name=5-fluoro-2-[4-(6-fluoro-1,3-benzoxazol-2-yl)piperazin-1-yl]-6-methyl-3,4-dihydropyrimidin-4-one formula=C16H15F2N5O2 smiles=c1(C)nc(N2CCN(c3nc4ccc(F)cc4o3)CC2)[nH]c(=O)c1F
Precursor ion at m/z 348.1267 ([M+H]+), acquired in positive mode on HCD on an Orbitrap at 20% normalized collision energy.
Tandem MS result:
Abundant, >30%:
348.1265 [C16H16F2N5O2+]
Less abundant, 5-30%:
170.0725 [C7H9FN3O+]
Low abundance, <5%:
179.0616 [C9H8FN2O+],196.0881 [C9H11FN3O+]
